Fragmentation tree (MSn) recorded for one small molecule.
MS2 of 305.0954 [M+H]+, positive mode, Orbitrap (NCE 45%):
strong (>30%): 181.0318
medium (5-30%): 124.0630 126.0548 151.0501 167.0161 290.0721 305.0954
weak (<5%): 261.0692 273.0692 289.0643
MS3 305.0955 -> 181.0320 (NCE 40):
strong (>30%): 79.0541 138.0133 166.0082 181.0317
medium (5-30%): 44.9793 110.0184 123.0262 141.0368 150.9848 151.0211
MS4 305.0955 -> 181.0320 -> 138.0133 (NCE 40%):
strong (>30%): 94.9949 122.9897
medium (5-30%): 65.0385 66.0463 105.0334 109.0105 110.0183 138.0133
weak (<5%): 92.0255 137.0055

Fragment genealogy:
C15H17N2O3S+ -(C6H8N2O)-> C9H9O2S+ -(C2H3O)-> C7H6OS+
1. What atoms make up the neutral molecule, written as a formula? C15H16N2O3S
2. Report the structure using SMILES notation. COc1ccc(NC(=O)c2ccc(SC)cc2OC)cn1
